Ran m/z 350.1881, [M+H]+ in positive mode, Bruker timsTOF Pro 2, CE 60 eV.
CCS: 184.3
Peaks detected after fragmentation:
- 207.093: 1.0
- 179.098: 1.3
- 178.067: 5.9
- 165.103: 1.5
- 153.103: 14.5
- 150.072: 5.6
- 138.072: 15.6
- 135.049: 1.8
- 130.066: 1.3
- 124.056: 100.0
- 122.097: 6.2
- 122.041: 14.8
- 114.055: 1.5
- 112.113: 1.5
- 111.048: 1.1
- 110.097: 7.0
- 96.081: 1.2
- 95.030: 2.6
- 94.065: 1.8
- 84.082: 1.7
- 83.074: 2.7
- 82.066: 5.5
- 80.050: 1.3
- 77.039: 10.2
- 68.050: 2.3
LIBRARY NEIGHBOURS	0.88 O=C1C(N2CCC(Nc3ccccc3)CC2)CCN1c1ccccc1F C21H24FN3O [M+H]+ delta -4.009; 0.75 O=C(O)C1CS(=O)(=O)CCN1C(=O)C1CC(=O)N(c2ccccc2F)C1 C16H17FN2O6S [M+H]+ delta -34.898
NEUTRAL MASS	349.1802
FORMULA	C18H24FN3O3
FRAGMENTS	138.072 C8H9FN+; 124.056 C7H7FN+; 122.041 C7H5FN+
SMILES	CCOC(=O)NC1CCN(C2CCN(c3ccccc3F)C2=O)CC1
NAME	ethyl N-{1-[1-(2-fluorophenyl)-2-oxopyrrolidin-3-yl]piperidin-4-yl}carbamate
